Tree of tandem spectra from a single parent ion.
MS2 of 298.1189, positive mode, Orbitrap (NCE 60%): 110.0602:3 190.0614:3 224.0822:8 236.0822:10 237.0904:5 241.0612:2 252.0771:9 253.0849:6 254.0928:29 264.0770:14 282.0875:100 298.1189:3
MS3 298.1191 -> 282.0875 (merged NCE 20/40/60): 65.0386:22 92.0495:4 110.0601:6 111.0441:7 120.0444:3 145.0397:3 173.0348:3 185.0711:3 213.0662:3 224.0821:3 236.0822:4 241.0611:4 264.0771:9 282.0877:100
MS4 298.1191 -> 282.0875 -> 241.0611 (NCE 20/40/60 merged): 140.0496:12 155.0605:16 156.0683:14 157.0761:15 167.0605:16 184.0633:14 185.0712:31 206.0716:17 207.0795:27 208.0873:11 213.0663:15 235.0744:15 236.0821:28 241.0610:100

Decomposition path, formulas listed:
C16H16N3O3+ -(CH4)-> C15H12N3O3+ -(C2H3N)-> C13H9N2O3+
How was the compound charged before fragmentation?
[M+H]+
Candidate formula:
C16H15N3O3
Class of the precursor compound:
Organoheterocyclic compounds > Diazanaphthalenes > Benzodiazines
Proposed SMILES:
COc1cc2ncnc(Nc3cccc(O)c3)c2cc1OC
Putative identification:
whi-p180
